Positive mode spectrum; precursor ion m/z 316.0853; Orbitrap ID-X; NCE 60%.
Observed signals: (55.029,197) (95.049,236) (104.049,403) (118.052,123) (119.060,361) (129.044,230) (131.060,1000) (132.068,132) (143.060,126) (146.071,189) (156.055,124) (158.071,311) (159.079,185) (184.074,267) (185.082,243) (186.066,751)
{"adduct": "[M+H]+", "precursor_ion": "C14H14N5O2S+", "formula": "C14H13N5O2S", "rdbe": "11", "groups": "ketone; aniline nitrogen; thioether; benzene ring; pyrazole", "smiles": "S(CC(C)=O)c1nnc(-c2cnn(-c3ccccc3)c2N)o1"}
